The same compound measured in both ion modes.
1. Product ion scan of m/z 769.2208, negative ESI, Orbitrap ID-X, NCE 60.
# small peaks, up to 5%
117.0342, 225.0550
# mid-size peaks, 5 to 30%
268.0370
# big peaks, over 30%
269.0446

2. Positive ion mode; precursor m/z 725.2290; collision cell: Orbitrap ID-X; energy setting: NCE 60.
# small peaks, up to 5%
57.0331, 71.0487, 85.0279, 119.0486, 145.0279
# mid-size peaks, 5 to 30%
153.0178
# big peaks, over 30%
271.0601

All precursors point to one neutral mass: 724.2226 from 769.2208 as [M+HCOO]-, 724.2217 from 725.2290 as [M+H]+.
Question: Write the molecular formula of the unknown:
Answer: C33H40O18
Question: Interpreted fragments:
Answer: from the [M+H]+ precursor, 271.0601 C15H11O5+; 153.0178 C7H5O4+; 85.0279 C4H5O2+; 71.0487 C4H7O+
Question: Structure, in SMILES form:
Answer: CC1OC(OCC2OC(Oc3cc(O)c4c(=O)cc(-c5ccc(O)cc5)oc4c3)C(OC3OC(C)C(O)C(O)C3O)C(O)C2O)C(O)C(O)C1O
Question: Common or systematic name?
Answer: Ligustroflavone
